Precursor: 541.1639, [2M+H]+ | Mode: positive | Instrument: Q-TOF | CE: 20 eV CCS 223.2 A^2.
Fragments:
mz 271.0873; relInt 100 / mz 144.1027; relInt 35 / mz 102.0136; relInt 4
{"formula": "C10H14N4O3S", "smiles": "n1ncsc1NC(=O)NC1(CC(=O)OC)CCC1"}
